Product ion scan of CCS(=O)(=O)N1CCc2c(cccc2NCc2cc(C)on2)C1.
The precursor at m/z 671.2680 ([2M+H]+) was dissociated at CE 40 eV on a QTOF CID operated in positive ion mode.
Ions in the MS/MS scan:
strong (>30%): 336.1377
medium (5-30%): 253.1008 159.0919
weak (<5%): 227.1185 213.1021 215.1204
Ion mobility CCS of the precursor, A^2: 239.6
